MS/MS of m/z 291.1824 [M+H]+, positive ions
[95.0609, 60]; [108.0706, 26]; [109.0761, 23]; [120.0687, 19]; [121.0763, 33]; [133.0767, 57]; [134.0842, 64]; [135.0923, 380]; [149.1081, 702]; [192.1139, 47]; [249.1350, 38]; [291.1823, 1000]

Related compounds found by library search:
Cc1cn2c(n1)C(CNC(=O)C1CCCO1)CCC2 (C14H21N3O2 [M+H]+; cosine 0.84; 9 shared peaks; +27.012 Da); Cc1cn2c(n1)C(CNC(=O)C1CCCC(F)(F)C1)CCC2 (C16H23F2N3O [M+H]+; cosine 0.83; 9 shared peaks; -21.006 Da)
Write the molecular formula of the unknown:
C15H22N4O2
Can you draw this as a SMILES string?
Cc1cn2c(n1)C(CN1C(=O)CN(C(C)C)C1=O)CCC2
Which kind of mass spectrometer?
Bruker timsTOF Pro 2
CE:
20/40/60 eV combined
CCS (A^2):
168.5
